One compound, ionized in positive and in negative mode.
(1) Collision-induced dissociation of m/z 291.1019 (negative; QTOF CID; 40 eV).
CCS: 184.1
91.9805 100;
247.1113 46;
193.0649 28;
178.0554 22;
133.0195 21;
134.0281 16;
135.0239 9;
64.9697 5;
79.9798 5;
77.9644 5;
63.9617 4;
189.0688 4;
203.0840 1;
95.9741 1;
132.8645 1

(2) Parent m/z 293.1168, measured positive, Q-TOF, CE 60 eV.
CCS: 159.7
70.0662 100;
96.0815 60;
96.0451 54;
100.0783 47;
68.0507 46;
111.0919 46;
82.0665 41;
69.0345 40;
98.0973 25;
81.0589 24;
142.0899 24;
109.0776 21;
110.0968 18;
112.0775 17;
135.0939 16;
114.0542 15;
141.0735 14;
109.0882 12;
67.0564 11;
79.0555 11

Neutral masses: 292.1092 from 291.1019 as [M-H]-; 292.1095 from 293.1168 as [M+H]+.
Formula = C11H20N2O5S
Fragments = from the [M-H]- precursor, 247.1113 C10H19N2O3S-; 193.0649 C6H13N2O3S-; 178.0554 C6H12NO3S-; 133.0195 C4H7NO2S-; 91.9805 CH2NO2S-
Smiles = CC1CN(S(=O)(=O)N2CCC(C(=O)O)C2)CC(C)O1
